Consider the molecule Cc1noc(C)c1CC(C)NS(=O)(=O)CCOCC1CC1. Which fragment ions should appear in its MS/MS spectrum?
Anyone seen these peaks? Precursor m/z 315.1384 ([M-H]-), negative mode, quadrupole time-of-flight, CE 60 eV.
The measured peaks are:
# mz, Intensity, Annotation
63.963, 1.00, O2S-
64.971, 0.53, HO2S-
69.034, 0.16, C4H5O-
77.979, 0.51, CH2O2S-
78.974, 0.19, HNO2S-
79.982, 0.61, H2NO2S-
90.986, 0.15, C2H3O2S-
105.996, 0.15, C2H4NO2S-
CCS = 177.5
